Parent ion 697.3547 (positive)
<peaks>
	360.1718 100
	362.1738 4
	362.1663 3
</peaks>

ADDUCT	[2M+Na]+
NEUTRAL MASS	337.1824
FORMULA	C17H27N3O2S
FRAGMENTS	360.1718 C17H27N3NaO2S+
INSTRUMENT	Bruker timsTOF Pro 2
COLLISION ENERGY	20 eV
CCS	267.0
